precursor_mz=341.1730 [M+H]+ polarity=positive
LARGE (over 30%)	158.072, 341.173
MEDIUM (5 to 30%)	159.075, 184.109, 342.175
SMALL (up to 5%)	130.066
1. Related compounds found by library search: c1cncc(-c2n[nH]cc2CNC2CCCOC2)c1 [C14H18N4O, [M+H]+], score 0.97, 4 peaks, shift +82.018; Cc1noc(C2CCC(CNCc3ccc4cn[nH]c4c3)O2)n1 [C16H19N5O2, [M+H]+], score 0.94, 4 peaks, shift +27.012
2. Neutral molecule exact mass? 340.1648
3. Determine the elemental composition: C17H20N6O2
4. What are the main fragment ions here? 184.109 C8H14N3O2+; 158.072 C9H8N3+
5. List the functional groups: tertiary amine; pyridine; morpholine; pyrazole
6. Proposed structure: Cc1noc(C2CN(Cc3c[nH]nc3-c3cccnc3)CC(C)O2)n1
7. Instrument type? Bruker timsTOF Pro 2
8. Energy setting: 20 eV
9. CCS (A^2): 174.1
